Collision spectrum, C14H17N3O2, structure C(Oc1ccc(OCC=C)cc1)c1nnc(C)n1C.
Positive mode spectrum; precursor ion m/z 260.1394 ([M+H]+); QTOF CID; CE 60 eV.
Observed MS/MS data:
-----
• 80.050 [3%]
• 96.057 [21%] "C4H6N3+"
• 110.073 [11%] "C5H8N3+"
• 111.080 [100%] "C7H11O+"
• 132.059 [3%]
• 133.052 [2%]
• 136.087 [3%]
• 148.088 [5%]
• 162.104 [4%] "C9H12N3+"
-----
Collision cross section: 167.2
